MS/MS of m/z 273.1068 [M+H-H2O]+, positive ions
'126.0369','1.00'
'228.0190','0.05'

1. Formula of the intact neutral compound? C15H18N2O2S
2. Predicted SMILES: CCCc1ncc(C(=O)NCc2ccccc2CO)s1
3. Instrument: Bruker timsTOF Pro 2
4. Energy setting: 60 eV
5. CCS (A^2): 165.2
